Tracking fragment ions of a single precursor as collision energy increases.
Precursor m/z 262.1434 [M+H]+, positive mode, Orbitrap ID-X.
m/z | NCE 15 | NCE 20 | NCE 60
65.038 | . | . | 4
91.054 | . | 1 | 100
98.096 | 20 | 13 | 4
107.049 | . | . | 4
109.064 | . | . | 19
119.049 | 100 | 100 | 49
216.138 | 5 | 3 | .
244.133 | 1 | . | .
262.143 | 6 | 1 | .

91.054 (C7H7+) becomes the base peak at high energy, while 119.049 (C8H7O+) holds that role at low energy.
fragments: 119.049 C8H7O+, 109.064 C7H9O+, 98.096 C6H12N+, 91.054 C7H7+
formula: C15H19NO3
smiles: Cc1ccccc1C(=O)NC1(C(=O)O)CCCCC1
